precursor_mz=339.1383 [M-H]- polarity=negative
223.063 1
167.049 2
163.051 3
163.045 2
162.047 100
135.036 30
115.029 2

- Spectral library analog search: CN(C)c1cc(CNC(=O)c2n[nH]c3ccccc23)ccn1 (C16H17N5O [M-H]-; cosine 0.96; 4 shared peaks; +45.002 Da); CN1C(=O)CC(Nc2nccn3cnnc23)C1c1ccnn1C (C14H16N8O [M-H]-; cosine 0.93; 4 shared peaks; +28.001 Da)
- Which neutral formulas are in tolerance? C17H17FN6O (+2.3 ppm), C18H26Cl2N2 (-5.1 ppm), C16H24F4OS (-8.3 ppm); 58 CHNOPSFCl formulas within 10 ppm
- Elemental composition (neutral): C17H17FN6O
- Identify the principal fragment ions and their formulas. 162.047 C8H5FN3-
- Which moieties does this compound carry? lactam; benzene ring; pyrazole; pyrimidine; aryl fluoride
- Can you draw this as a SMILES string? CN1C(=O)CC(Nc2ncnc3cccc(F)c23)C1c1ccnn1C
- Name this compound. (4R,5R)-4-[(5-fluoroquinazolin-4-yl)amino]-1-methyl-5-(1-methyl-1H-pyrazol-5-yl)pyrrolidin-2-one
- Instrument: Bruker timsTOF Pro 2
- Energy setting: 40 eV
- CCS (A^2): 179.1
